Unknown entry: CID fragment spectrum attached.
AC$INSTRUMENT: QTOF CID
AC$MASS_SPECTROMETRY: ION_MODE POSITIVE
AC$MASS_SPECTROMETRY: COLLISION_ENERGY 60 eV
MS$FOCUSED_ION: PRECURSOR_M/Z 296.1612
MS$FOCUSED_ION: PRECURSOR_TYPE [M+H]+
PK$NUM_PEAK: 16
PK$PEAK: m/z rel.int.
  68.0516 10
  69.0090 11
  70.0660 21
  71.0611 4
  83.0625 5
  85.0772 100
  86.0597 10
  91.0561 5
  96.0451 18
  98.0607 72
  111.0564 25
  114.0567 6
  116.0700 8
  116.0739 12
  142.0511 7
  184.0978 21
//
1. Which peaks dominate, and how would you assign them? 184.0978 C9H14NO3+; 111.0564 C5H7N2O+; 98.0607 C5H8NO+; 96.0451 C5H6NO+; 85.0772 C4H9N2+; 70.0660 C4H8N+; 69.0090 C2HN2O+; 68.0516 C4H6N+
2. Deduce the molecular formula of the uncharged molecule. C14H21N3O4
3. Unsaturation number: 6
4. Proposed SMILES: CCCc1noc(CCCC(=O)N2CCC(C(=O)O)C2)n1
